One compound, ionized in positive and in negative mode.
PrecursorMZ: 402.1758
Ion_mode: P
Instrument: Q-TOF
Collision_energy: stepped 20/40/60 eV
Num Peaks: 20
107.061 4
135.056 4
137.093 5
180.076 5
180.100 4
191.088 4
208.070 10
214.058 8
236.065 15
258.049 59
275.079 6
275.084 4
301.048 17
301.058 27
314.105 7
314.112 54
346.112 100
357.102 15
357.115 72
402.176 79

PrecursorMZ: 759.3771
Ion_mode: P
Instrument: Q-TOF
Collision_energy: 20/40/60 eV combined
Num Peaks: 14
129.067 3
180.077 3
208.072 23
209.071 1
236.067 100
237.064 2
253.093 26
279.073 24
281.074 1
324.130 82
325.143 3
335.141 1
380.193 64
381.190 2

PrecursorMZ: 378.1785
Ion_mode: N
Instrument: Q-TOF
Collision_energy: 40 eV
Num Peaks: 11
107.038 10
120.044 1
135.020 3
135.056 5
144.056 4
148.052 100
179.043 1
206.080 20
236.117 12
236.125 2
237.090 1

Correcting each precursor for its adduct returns 379.1866 from 402.1758 as [M+Na]+; 379.1849 from 759.3771 as [2M+H]+; 379.1858 from 378.1785 as [M-H]-.
Candidate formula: C17H25N5O5. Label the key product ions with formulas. from the [M-H]- precursor, 236.117 C10H14N5O2-; 148.052 C7H6N3O-; 144.056 C8H6N3-; 135.056 C7H7N2O-; 135.020 C6H3N2O2-. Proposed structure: CCNC(=O)NC(=O)Cn1nc2c(cc1=O)CN(C(=O)OC(C)(C)C)CC2.
